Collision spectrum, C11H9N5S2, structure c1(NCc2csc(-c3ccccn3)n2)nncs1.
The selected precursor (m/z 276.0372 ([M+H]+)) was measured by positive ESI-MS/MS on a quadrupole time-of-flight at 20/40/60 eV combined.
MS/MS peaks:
70.995 (15), 78.034 (4, C5H4N+), 105.045 (17), 175.033 (100, C9H7N2S+), 177.030 (6), 276.038 (12, C11H10N5S2+)
